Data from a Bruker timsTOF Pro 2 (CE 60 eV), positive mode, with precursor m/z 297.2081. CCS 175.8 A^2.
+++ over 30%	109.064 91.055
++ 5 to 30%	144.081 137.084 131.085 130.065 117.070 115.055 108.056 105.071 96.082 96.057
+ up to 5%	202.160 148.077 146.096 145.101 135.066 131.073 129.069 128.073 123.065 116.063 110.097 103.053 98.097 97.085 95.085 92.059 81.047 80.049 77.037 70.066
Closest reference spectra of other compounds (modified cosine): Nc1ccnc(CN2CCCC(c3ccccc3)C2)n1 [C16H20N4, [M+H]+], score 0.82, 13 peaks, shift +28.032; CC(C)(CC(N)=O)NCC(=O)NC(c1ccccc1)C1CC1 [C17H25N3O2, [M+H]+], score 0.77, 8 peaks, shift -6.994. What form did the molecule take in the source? [M+H]+. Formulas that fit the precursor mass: C15H25FN4O (-1.4 ppm), C18H24N4 (+2.5 ppm), C8H22F2N10 (+3.8 ppm), C12H29ClN4O2 (+9.9 ppm); 13 CHNOPSFCl formulas within 10 ppm. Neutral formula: C18H24N4. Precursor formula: C18H25N4+. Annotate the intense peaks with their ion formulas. 130.065 C9H8N+; 117.070 C9H9+; 109.064 C5H7N3+; 96.082 C6H10N+; 91.055 C7H7+. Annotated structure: CC1(C)CCN(Cc2nccc(N)n2)CC1c1ccccc1. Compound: 2-[(4,4-dimethyl-3-phenylpiperidin-1-yl)methyl]pyrimidin-4-amine.
